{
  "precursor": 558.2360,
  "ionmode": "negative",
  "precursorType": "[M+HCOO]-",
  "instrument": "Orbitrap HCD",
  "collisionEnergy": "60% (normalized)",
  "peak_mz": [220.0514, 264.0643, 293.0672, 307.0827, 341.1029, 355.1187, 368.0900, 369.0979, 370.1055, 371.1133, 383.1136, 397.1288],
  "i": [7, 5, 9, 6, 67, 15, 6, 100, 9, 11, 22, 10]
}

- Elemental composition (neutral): C29H31N5O4
- What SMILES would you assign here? COc1cc2c(Nc3ccc(NC(=O)c4ccccc4)cc3)ncnc2cc1OCCCN1CCOCC1
